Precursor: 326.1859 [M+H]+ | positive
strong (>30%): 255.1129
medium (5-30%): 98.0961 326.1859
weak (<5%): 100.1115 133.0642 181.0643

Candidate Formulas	C19H23N3O2 (-1.2 ppm), C14H24ClN7 (+1.4 ppm), C14H26F3N3S (-4.1 ppm), C13H29Cl2N5 (-4.2 ppm), C12H28FN5S2 (+4.9 ppm); 14 CHNOPSFCl formulas within 5 ppm
Formula	C19H23N3O2
Precursor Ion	C19H24N3O2+
Fragments	255.1129 C15H15N2O2+; 98.0961 C6H12N+
Neutral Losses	C4H9N (pyrrolidine) to 255.1129
Smiles	O=C(NCc1ccccc1)c1ccc(=O)n(CCN2CCCC2)c1
Name	N-BENZYL-6-OXO-1-[2-(PYRROLIDIN-1-YL)ETHYL]-1,6-DIHYDROPYRIDINE-3-CARBOXAMIDE
Instrument	Orbitrap ID-X
Collision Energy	30% (normalized)
